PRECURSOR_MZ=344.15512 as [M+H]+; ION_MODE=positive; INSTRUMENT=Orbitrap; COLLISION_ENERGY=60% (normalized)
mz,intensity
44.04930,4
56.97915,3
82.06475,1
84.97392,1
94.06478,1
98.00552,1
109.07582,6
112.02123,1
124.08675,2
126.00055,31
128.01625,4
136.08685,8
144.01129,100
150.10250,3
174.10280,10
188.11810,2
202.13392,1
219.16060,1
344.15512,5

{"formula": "C17H21N5OS", "smiles": "Cc1nc(C(=O)N2CC3CN(c4ncnc(C)c4C)CC3C2)cs1", "name": "4,5-dimethyl-6-[5-(2-methyl-1,3-thiazole-4-carbonyl)-octahydropyrrolo[3,4-c]pyrrol-2-yl]pyrimidine"}
